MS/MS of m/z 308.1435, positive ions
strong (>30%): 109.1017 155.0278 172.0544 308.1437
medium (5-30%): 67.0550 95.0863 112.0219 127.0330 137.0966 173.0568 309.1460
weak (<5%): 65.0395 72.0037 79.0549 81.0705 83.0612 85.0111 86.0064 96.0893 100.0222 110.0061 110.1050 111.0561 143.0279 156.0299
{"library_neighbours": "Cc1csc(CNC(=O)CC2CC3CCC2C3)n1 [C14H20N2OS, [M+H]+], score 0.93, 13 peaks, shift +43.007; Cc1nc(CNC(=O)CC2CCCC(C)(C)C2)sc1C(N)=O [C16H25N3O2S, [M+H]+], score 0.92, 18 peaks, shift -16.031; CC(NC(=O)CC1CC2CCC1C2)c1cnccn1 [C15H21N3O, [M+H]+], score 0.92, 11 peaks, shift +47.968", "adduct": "[M+H]+", "candidate_formulas": "C8H21N9S2 (+0.3 ppm), C15H21N3O2S (+2.5 ppm), C13H26NO3PS (-2.9 ppm), C8H21F3N5O2P (-7.4 ppm); 31 CHNOPSFCl formulas within 10 ppm", "formula": "C15H21N3O2S", "precursor_ion": "C15H22N3O2S+", "fragments": "172.0544 C6H10N3OS+, 155.0278 C6H7N2OS+, 137.0966 C9H13O+, 127.0330 C5H7N2S+, 112.0219 C5H6NS+, 109.1017 C8H13+, 95.0863 C7H11+, 67.0550 C5H7+", "smiles": "Cc1nc(CNC(=O)CC2CC3CCC2C3)sc1C(N)=O", "instrument": "Bruker timsTOF Pro 2", "collision_energy": "stepped 20/40/60 eV", "ccs": "178.9"}
